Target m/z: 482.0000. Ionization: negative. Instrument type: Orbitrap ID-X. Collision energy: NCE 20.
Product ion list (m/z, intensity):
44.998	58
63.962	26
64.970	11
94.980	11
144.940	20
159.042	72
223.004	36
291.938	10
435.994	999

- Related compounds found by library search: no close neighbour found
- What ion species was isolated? [M+HCOO]-
- Candidate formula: C15H15BrF3N3O2S
- Assign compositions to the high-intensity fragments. 435.994 C15H14BrF3N3O2S-
- SMILES: O=S(=O)(Cc1ccc(C(F)(F)F)cc1)N1CC(Cn2cc(Br)cn2)C1
